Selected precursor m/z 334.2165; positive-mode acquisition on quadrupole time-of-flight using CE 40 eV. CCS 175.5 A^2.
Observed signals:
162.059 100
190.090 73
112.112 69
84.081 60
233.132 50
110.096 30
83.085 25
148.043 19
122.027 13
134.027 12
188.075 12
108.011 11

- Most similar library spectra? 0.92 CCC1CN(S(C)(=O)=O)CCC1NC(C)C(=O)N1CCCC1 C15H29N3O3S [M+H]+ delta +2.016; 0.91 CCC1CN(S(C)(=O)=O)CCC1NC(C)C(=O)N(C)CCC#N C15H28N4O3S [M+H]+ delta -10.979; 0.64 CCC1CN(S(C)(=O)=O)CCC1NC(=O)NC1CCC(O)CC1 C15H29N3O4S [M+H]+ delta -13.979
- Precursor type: [M+H]+
- Candidate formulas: C15H31N3O3S (+1.8 ppm), C20H28FNO2 (-3.6 ppm), C17H32ClNO3 (+6.5 ppm), C16H32NO4P (+7.0 ppm), C15H28FN3O4 (+8.5 ppm); 16 CHNOPSFCl formulas within 10 ppm
- Formula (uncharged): C15H31N3O3S
- Annotate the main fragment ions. 190.090 C8H16NO2S+; 162.059 C6H12NO2S+; 112.112 C7H14N+
- Are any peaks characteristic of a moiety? 84.081 = tetrahydropyridinium (piperidine type)
- Structural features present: amide; secondary amine; sulfonamide; piperidine
- Suggested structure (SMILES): CCC1CN(S(C)(=O)=O)CCC1NC(C)C(=O)N(CC)CC
